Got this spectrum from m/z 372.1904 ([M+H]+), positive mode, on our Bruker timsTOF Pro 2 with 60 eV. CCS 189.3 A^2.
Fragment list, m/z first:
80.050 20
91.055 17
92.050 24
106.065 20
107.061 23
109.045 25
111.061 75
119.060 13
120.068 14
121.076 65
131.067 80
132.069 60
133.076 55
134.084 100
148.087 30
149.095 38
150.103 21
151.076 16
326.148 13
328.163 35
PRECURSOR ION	C18H25F3N3O2+
FRAGMENTS	134.084 C8H10N2+; 131.067 C7H9F2+; 111.061 C7H8F+
FORMULA	C18H24F3N3O2
SMILES	O=C(NCc1ccnc(N2CCOCC2)c1)C1CCCC(C(F)(F)F)C1
